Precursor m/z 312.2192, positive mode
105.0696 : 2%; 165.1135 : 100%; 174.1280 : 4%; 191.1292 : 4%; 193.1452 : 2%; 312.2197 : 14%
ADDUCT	[M+H]+
FORMULA	C18H25N5
FRAGMENTS	191.1292 C10H15N4+; 174.1280 C12H16N+; 165.1135 C8H13N4+
GROUPS	tertiary amine, benzene ring, piperazine, pyrimidine
SMILES	CCNc1ccnc(N2CCN(CCc3ccccc3)CC2)n1
INSTRUMENT	Orbitrap ID-X
COLLISION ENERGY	NCE 30
